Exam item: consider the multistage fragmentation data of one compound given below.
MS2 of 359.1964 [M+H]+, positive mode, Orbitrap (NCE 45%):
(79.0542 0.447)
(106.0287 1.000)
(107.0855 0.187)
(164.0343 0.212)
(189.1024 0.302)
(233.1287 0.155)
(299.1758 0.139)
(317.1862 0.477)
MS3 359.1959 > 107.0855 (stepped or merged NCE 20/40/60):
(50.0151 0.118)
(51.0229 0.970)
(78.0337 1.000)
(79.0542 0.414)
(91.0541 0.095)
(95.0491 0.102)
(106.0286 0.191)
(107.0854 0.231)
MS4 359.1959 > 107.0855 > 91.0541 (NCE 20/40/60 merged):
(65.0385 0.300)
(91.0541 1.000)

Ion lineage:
C20H27N2O4+ -(C12H16N2O4)-> C8H11+ -(CH4)-> C7H7+
formula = C20H26N2O4
smiles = COC(=O)c1ccnc(C(=O)N2CC(C)(C)OC3(CC4CCC3C4)C2)c1
